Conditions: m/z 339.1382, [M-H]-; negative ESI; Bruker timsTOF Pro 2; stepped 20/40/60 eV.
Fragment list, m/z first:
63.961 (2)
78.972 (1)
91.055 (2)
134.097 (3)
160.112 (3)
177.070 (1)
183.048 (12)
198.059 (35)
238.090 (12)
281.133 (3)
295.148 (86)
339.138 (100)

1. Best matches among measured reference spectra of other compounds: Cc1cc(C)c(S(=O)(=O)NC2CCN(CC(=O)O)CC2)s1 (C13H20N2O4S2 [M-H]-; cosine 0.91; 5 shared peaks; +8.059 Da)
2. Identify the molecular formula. C16H24N2O4S
3. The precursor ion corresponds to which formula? C16H23N2O4S-
4. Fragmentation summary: 295.148 C15H23N2O2S-, 281.133 C14H21N2O2S-, 238.090 C12H16NO2S-, 198.059 C9H12NO2S-, 183.048 C9H11O2S-
5. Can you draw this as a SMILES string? CCCc1ccccc1S(=O)(=O)NC1CCN(CC(=O)O)CC1
